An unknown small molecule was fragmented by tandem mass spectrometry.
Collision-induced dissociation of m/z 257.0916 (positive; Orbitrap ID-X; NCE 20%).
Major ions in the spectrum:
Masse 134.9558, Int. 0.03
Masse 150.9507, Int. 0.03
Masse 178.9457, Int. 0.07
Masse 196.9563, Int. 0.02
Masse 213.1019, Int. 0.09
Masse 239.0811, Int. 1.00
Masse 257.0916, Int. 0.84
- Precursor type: [M+H]+
- What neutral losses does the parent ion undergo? H2O (water) to 239.0811; CO2 (carbon dioxide) to 213.1019
- Which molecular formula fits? C14H12N2O3
- Groups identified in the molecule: carboxylic acid; amide; benzene ring; pyridine
- Proper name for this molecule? 3-methyl-2-(pyridine-4-amido)benzoic acid
- What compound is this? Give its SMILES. c1(C(=O)Nc2c(C)cccc2C(=O)O)ccncc1
